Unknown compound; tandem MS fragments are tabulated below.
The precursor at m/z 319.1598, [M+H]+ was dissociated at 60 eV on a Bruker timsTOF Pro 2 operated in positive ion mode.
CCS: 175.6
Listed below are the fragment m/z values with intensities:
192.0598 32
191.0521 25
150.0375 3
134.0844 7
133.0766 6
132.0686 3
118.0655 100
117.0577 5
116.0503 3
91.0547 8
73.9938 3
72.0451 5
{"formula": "C16H22N4OS", "smiles": "Cc1ccc(-c2nnc(SC(C(=O)N(C)C)C(C)C)[nH]2)cc1"}
